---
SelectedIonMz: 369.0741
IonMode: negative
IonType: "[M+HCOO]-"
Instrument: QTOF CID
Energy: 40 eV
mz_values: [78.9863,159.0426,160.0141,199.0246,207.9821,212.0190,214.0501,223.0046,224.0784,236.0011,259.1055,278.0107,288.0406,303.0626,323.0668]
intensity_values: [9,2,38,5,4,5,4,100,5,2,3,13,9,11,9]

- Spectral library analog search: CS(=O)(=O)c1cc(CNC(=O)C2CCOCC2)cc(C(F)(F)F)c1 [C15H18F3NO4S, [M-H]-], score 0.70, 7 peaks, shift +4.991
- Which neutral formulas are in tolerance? C12H15F3N2O3S (+1.1 ppm), C17H13ClN4O (-5.8 ppm), C7H18F2N4O4S2 (+6.6 ppm), C17H15ClF2O2 (+9.4 ppm), C8H11F3N8OS (+9.4 ppm); 86 CHNOPSFCl formulas within 10 ppm
- Empirical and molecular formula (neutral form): C12H15F3N2O3S
- Molecular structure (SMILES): c1(CNC(=O)N(C)C)cc(C(F)(F)F)cc(S(C)(=O)=O)c1
- Identify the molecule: 1-{[3-methanesulfonyl-5-(trifluoromethyl)phenyl]methyl}-3,3-dimethylurea
